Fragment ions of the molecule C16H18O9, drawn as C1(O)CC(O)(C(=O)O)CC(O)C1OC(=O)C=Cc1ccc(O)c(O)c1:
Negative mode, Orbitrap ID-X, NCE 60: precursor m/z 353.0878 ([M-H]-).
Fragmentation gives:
strong (>30%): 135.045 93.035 191.056
medium (5-30%): 85.030 173.046 134.037 67.019 111.045
